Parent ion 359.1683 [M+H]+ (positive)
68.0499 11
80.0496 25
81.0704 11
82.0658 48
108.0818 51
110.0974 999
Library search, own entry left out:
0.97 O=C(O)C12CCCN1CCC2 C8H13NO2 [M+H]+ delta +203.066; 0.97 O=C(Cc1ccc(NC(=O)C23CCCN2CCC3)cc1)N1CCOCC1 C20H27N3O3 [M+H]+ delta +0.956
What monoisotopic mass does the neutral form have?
358.1617
Possible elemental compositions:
C16H21F3N4O2 (-1.8 ppm), C17H25F2N2O2P (-3.2 ppm), C13H22F4N4O3 (-5.0 ppm), C15H27N4O2PS (+5.0 ppm), C19H25F3OS (+8.9 ppm); 70 CHNOPSFCl formulas within 10 ppm
Elemental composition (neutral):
C16H21F3N4O2
Annotate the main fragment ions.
110.0974 C7H12N+, 82.0658 C5H8N+
Single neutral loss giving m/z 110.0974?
C9H10F3N3O2
Candidate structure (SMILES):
Cc1noc(C2(C(F)(F)F)CCN(C(=O)C34CCCN3CCC4)C2)n1
Instrument:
Bruker timsTOF Pro 2
Energy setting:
60 eV
Collision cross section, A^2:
176.8
